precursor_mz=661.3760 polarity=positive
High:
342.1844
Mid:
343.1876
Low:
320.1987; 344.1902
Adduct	[2M+Na]+
Formula	C19H26FNO2
Fragments	342.1844 C19H26FNNaO2+
Instrument	Bruker timsTOF Pro 2
Collision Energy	stepped 20/40/60 eV
Ccs	248.9
